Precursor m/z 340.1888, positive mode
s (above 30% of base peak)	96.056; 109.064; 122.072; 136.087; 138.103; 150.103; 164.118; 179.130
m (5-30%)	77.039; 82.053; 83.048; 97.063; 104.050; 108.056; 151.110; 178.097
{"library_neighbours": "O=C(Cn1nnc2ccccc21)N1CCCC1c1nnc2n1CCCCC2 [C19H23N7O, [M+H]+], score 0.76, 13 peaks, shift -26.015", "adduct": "[M+H]+", "candidate_formulas": "C17H21N7O (+2.3 ppm), C16H31ClFNOS (+4.8 ppm), C12H27FN5O3P (-6.0 ppm); 33 CHNOPSFCl formulas within 10 ppm", "formula": "C17H21N7O", "fragments": "164.118 C9H14N3+; 138.103 C7H12N3+; 136.087 C7H10N3+; 122.072 C6H8N3+; 96.056 C4H6N3+", "diagnostic_ions": "77.039 = phenyl", "groups": "amide; benzene ring", "smiles": "CC(NC(=O)Cn1nnc2ccccc21)c1nnc2n1CCCCC2", "instrument": "Bruker timsTOF Pro 2", "collision_energy": "60 eV", "ccs": "181.3"}
